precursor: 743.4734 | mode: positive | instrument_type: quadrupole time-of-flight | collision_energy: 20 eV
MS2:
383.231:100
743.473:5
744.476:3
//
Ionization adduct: [2M+Na]+
Neutral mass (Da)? 360.2413
Candidate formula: C21H32N2O3
